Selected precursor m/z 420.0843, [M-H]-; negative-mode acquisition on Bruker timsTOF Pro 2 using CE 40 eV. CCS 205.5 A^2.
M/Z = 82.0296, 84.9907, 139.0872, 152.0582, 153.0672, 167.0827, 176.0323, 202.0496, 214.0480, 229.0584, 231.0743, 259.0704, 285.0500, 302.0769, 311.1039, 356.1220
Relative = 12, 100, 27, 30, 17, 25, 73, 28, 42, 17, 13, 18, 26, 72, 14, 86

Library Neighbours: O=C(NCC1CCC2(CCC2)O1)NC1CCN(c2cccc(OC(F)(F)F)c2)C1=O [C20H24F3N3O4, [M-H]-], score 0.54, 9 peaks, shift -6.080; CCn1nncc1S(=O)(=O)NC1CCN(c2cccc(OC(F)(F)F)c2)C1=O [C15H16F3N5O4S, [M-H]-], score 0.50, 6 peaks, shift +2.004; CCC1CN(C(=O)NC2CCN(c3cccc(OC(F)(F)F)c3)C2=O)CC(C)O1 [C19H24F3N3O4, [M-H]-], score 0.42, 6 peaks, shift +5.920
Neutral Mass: 421.0919
Candidate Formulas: C16H18F3N3O5S (-0.8 ppm), C18H19ClF3NO5 (+2.8 ppm), C27H16FNOS (-5.0 ppm); 225 CHNOPSFCl formulas within 10 ppm
Formula: C16H18F3N3O5S
Precursor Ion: C16H17F3N3O5S-
Smiles: O=C(NCC1CS(=O)(=O)C1)NC1CCN(c2cccc(OC(F)(F)F)c2)C1=O
